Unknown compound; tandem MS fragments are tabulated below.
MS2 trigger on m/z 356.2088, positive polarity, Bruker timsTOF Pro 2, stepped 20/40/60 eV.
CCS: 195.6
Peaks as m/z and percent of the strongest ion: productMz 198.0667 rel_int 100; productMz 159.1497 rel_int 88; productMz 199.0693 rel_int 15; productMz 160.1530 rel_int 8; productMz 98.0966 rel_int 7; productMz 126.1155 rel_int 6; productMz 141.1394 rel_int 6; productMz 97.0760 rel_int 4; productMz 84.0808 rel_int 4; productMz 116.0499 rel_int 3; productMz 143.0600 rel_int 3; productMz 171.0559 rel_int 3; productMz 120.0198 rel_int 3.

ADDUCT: [M+H]+
FORMULA: C19H25N5O2
SMILES: c1nc(-c2ccccc2)ncc1NC(=O)N1CCN(CC(C)O)CC1C
NAME: 4-(2-hydroxypropyl)-2-methyl-N-(2-phenylpyrimidin-5-yl)piperazine-1-carboxamide
